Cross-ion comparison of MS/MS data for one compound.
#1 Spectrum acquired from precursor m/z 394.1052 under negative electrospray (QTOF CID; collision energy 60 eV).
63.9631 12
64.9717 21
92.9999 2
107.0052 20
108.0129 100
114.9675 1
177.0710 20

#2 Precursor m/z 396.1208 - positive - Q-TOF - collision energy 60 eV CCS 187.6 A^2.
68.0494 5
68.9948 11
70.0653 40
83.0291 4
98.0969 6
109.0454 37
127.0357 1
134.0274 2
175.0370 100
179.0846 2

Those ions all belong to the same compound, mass 395.1125 from 394.1052 as [M-H]-, 395.1135 from 396.1208 as [M+H]+.
{"formula": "C15H20F3N3O4S", "fragments": "from the [M+H]+ precursor, 175.0370 C8H6F3O+; 70.0653 C4H8N+; 68.9948 CF3+; 68.0494 C4H6N+", "smiles": "CCNS(=O)(=O)C1CCN(C(=O)NCc2ccc(OC(F)(F)F)cc2)C1"}
